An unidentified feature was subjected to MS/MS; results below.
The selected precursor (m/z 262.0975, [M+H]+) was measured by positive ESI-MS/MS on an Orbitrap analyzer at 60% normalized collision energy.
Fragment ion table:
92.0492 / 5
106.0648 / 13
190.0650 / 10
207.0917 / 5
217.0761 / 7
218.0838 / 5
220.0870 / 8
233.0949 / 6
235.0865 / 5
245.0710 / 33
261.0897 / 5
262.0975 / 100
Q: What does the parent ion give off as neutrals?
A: H3N (ammonia) to 245.0710
Q: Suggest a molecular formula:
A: C16H11N3O
Q: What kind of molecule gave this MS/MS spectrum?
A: Benzoxazines / Phenoxazines
Q: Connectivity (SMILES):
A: N=c1cc2oc3cc(N)ccc3nc-2c2ccccc12
Q: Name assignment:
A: 9-amino-5-imino-5h-benzo[a]phenoxazine
